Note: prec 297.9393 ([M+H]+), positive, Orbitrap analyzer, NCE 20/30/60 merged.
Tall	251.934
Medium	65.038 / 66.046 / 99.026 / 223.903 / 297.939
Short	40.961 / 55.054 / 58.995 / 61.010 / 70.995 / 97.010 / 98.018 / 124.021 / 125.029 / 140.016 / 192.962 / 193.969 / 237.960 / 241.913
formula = C7H8INO2S
smiles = CC(C)(C(=O)O)c1csc(I)n1
